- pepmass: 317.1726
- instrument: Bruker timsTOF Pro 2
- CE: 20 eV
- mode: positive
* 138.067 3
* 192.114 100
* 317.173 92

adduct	[M+H]+
formula	C15H20N6O2
name	1-[1-(4-methoxypyrimidin-2-yl)piperidin-3-yl]-N-methyl-1H-pyrazole-3-carboxamide
smiles	CNC(=O)c1ccn(C2CCCN(c3nccc(OC)n3)C2)n1
